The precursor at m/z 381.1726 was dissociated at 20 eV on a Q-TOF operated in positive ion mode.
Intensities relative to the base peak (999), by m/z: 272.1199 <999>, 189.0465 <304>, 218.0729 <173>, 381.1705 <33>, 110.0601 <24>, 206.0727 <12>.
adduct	[M+H]+
formula	C21H21FN4O2
groups	amide; benzene ring; pyridine; piperidine; pyrazole; aryl fluoride
smiles	Cc1cccnc1OC1CCN(C(=O)c2ccn(-c3ccccc3F)n2)CC1
